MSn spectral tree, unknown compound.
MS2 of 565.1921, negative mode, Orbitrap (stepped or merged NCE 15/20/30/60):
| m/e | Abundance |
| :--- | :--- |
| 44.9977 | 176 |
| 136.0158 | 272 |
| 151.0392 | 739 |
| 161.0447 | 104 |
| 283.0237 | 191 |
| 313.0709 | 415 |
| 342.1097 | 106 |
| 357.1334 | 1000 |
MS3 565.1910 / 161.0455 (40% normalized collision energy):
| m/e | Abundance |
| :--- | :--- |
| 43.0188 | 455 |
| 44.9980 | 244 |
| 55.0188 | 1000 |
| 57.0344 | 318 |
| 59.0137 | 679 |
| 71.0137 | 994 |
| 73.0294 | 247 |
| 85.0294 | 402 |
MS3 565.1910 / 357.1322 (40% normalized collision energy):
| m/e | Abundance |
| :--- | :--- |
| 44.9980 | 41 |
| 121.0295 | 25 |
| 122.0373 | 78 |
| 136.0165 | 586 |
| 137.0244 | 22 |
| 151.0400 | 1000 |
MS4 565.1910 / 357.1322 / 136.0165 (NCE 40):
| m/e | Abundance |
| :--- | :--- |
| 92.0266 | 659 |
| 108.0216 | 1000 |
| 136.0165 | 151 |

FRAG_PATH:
C27H33O13-, minus C21H24O8 gives C6H9O5-
C27H33O13-, minus C7H12O7 gives C20H21O6-, minus C13H17O3 gives C7H4O3-
The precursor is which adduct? [M+HCOO]-. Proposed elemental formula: C26H32O11. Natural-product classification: Shikimates and Phenylpropanoids; Lignans; Furofuranoid lignans. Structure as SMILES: COc1cc(C2OCC3C(c4ccc(OC5OC(CO)C(O)C(O)C5O)c(OC)c4)OCC23)ccc1O. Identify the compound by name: Epipinoresinol-4'-O-|A-D-glucoside. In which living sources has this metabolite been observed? Cistanche tubulosa, Cistanche phelypaea, Balanophora japonica and 13 more.
